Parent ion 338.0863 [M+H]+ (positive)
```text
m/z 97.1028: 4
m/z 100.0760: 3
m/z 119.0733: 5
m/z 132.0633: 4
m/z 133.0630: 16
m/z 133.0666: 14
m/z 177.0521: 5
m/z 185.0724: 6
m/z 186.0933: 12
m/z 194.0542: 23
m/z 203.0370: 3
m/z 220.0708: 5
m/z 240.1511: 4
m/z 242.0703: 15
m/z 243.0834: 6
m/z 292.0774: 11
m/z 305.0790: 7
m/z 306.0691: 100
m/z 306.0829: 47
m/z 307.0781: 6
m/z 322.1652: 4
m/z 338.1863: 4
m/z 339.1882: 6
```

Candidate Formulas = C16H16FNO4S (+1.8 ppm), C19H13ClFN3 (+2.4 ppm), C13H15ClF3N3O2 (-4.3 ppm), C10H18F3NO6S (-5.0 ppm), C12H18ClFN3O3P (+9.5 ppm); 84 CHNOPSFCl formulas within 10 ppm
Formula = C16H16FNO4S
Fragments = 292.0774 C15H15FNO2S+; 133.0630 C9H9O+; 119.0733 C8H9N+
Groups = carboxylic acid, sulfonamide, benzene ring, aryl fluoride
Name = 3-(3-fluoro-2-methylbenzenesulfonamido)-2-phenylpropanoic acid
Smiles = O=S(=O)(NCC(C(=O)O)c1ccccc1)c1cccc(F)c1C
Instrument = Bruker timsTOF Pro 2
Collision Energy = 20 eV
Ccs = 182.9
